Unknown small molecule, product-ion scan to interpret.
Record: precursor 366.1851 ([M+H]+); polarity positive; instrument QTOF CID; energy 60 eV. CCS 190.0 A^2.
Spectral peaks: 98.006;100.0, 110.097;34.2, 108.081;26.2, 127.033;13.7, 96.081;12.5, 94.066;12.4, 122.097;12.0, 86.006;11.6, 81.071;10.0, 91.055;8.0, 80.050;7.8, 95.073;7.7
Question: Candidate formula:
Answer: C18H27N3O3S
Question: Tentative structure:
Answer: c1cnc(CN(C(=O)COC2CCOCC2)C2CC23CCNCC3)s1
